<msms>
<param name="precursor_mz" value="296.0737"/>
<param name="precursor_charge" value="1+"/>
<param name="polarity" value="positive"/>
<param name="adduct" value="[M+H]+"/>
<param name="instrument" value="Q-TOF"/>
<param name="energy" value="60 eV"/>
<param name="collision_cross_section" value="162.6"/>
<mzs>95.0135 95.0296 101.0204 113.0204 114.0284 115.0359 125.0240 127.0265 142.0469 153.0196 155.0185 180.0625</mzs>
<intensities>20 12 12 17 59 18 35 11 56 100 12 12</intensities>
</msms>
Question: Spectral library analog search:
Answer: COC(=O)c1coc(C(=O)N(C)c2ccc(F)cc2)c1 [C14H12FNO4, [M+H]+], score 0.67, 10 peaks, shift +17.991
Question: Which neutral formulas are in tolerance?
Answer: C8H15FN5O2PS (-1.3 ppm), C14H11F2NO4 (+2.7 ppm), C10H16ClFN3O2P (+3.9 ppm); 46 CHNOPSFCl formulas within 10 ppm
Question: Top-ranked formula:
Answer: C14H11F2NO4
Question: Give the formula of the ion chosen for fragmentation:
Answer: C14H12F2NO4+
Question: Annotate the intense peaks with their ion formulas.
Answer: 153.0196 C7H5O4+; 142.0469 C7H6F2N+; 114.0284 C6H4F2+
Question: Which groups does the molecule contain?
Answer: ester; amide; methoxy; benzene ring; furan; aryl fluoride
Question: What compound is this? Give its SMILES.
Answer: COC(=O)c1ccc(C(=O)N(C)c2ccc(F)c(F)c2)o1
Question: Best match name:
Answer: methyl 5-[(3,4-difluorophenyl)(methyl)carbamoyl]furan-2-carboxylate
